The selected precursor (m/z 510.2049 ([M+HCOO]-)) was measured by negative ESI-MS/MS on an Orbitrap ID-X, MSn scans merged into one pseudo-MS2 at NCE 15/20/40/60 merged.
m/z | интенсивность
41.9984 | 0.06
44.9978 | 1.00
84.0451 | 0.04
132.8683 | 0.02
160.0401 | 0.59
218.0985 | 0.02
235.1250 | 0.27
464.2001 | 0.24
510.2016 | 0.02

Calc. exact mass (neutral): 465.2064. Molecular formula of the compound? C26H28FN3O4. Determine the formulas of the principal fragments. 464.2001 C26H27FN3O4-; 235.1250 C13H16FN2O-; 160.0401 C9H6NO2-. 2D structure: Cc1ccc2c(c1)C(=O)N(CCCC(=O)N1CCC(C(=O)NCc3ccc(F)cc3)CC1)C2=O.
